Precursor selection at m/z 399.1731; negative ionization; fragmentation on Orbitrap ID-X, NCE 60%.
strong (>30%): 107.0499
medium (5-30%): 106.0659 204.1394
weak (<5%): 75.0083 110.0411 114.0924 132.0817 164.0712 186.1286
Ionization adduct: [M-H]-
What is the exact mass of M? 400.1798
Determine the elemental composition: C22H25FN2O4
What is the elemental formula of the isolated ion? C22H24FN2O4-
Connectivity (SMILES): Cc1cccc(OCC(=O)NC2CCCC(OC(=O)Nc3ccc(F)cc3)C2)c1
